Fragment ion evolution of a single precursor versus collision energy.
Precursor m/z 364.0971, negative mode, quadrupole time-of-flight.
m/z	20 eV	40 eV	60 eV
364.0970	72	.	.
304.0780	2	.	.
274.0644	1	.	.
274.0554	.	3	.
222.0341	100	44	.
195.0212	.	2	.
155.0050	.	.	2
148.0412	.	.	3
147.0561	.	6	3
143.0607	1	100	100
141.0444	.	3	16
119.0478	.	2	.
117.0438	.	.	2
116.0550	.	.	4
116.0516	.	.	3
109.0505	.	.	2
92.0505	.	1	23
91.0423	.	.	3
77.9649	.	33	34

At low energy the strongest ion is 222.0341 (C9H8N3O2S-), but at high energy 143.0607 (C9H7N2-) outgrows it.
Q: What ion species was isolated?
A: [M-H]-
Q: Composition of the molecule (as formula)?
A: C16H19N3O5S
Q: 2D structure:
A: O=C(O)CC1(NS(=O)(=O)c2cnn(-c3ccccc3)c2)CCOCC1
